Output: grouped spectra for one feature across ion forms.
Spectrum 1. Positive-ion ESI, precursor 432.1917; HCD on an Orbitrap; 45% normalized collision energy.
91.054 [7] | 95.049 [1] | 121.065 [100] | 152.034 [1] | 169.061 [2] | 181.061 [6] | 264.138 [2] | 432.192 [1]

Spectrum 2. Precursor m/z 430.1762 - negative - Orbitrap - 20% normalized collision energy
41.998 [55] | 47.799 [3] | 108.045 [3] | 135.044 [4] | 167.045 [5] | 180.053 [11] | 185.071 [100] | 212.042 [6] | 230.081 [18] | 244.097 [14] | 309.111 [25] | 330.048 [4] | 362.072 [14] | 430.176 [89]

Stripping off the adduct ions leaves 431.1844 from 432.1917 as [M+H]+, 431.1835 from 430.1762 as [M-H]-.
Question: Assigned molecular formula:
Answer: C25H25N3O4
Question: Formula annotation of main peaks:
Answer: from the [M-H]- precursor, 244.097 C14H14NO3-; 230.081 C13H12NO3-; 185.071 C11H9N2O-; 180.053 C8H8N2O3-; 41.998 CNO-
Question: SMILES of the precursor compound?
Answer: n1(C)cc(OCc2cccc(OC)c2)c(=O)cc1C(=O)NCCc1c[nH]c2ccccc12
